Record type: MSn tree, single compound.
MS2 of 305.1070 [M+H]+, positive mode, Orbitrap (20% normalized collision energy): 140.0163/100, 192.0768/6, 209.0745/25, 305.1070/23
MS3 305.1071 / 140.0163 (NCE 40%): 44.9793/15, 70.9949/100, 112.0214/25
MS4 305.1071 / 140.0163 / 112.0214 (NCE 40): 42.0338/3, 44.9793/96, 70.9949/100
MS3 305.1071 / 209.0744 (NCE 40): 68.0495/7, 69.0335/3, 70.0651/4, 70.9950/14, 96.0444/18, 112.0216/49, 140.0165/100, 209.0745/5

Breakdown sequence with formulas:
C14H17N4O2S+, minus C8H11N3O gives C6H6NOS+, minus CO gives C5H6NS+
C14H17N4O2S+, minus C4H4N2O gives C10H13N2OS+
Q: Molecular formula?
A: C14H16N4O2S
Q: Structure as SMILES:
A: n1c(C)sc(C(=O)N2CCC(Oc3cnccn3)C2)c1C
